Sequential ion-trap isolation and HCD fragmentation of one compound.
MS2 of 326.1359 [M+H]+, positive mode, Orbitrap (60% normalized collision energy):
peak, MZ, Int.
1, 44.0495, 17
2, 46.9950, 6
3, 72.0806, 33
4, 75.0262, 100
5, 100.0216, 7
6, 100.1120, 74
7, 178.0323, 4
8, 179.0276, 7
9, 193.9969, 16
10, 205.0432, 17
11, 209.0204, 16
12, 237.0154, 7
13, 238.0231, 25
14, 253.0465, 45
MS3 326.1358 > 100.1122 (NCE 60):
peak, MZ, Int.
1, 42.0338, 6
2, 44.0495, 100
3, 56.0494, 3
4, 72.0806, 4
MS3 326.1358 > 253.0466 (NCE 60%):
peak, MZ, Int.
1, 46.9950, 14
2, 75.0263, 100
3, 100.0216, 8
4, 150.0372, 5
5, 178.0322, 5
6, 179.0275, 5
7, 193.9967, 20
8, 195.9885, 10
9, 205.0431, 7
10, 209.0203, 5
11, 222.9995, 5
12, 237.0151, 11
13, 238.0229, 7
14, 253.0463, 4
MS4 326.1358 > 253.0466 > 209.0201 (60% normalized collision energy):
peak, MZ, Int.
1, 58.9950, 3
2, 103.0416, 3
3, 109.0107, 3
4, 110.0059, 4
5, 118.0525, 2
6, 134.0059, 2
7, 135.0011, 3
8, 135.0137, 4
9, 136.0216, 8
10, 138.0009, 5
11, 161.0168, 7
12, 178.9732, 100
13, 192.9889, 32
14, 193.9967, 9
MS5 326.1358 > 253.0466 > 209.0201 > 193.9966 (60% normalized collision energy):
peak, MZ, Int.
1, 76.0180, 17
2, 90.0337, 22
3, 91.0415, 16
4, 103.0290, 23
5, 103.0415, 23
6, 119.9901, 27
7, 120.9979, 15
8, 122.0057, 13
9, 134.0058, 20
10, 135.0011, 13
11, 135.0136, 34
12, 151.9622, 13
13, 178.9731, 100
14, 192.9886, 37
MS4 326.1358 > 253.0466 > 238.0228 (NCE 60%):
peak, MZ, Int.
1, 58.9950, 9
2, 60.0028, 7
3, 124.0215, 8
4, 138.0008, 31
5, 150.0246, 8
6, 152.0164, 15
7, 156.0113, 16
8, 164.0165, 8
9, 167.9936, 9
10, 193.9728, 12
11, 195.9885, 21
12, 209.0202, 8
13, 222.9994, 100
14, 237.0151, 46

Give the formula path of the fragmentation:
C15H24N3OS2+ -(C9H10N2OS2)-> C6H14N+
C15H24N3OS2+ -(C4H11N)-> C11H13N2OS2+ -(C2H4O)-> C9H9N2S2+ -(CH3)-> C8H6N2S2+
C15H24N3OS2+ -(C4H11N)-> C11H13N2OS2+ -(CH3)-> C10H10N2OS2+
Which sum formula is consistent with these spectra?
C15H23N3OS2
What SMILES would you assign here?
CCN(CC)CCOc1nc(SC)nc2sc(C)c(C)c12
